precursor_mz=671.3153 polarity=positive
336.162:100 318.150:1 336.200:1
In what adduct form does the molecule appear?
[2M+H]+
Empirical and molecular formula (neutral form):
C18H22FNO4
Top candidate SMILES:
CC1CCN(C(=O)C2=CC(O)C(O)C(O)C2)C1c1cccc(F)c1
Instrument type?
Bruker timsTOF Pro 2
Collision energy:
20 eV
CCS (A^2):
246.7
